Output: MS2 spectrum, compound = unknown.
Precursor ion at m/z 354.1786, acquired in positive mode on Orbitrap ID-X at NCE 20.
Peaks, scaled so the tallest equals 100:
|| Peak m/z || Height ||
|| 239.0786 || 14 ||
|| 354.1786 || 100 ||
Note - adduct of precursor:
[M+Na]+
Write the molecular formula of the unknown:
C18H25N3O3
Identify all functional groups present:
lactam, alcohol, urea, benzene ring, piperidine
Proposed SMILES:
O=C(NCc1cccc(N2CCCC2=O)c1)N1CCCC(CO)C1
